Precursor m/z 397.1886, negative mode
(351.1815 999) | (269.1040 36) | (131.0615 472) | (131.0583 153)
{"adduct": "[M+HCOO]-", "formula": "C20H24N4O2", "name": "1-[(4-methoxyphenyl)methyl]-3-[3-(2-methyl-1H-1,3-benzodiazol-1-yl)propyl]urea", "smiles": "COc1ccc(CNC(=O)NCCCn2c(C)nc3ccccc32)cc1", "instrument": "Bruker timsTOF Pro 2", "collision_energy": "20 eV", "ccs": "196.3"}
